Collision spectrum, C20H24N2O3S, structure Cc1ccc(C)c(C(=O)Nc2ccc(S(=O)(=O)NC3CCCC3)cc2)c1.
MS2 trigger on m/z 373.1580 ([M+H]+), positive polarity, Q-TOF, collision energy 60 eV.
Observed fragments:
dominant (30-100%) at m/z 105.0703 / 133.0654.
intermediate (5-30%) at m/z 77.0387 / 79.0543 / 103.0545.
minor (0-5%) at m/z 91.0543 / 107.0610.
